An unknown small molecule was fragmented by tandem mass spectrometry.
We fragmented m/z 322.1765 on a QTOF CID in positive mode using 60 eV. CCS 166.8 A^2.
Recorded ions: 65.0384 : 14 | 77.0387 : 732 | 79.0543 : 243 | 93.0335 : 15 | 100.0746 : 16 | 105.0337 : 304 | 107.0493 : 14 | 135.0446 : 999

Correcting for [M+H]+, the parent compound comes out at 322.1765 - 1.0073 = 321.1692 Da.
Accurate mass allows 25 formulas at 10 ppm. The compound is C16H23N3O4 (+1.1 ppm, 7 rings plus double bonds).
Reading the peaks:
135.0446 C8H7O2+, loss of C8H17N3O2
105.0337 C7H5O+, loss of C9H19N3O3
79.0543 C6H7+, loss of C10H17N3O4
77.0387 C6H5+, loss of C10H19N3O4; phenyl
Cleaved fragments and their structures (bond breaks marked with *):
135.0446 *Cc1cccc2c1OCO2
On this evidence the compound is 2-{[(1,3-dioxaindan-4-yl)methyl][(4-methylmorpholin-2-yl)methyl]amino}acetamide (C16H23N3O4), SMILES CN1CCOC(CN(CC(N)=O)Cc2cccc3c2OCO3)C1.
